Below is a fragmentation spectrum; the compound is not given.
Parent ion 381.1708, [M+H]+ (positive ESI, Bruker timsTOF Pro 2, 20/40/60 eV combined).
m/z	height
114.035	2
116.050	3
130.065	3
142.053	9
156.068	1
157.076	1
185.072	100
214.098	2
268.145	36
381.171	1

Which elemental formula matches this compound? C21H21FN4O2. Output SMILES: Cc1cc(C(=O)N2CCC(Oc3ncccc3F)CC2)nn1-c1ccccc1. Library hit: 3-fluoro-2-{[1-(5-methyl-1-phenyl-1H-pyrazole-3-carbonyl)piperidin-4-yl]oxy}pyridine.
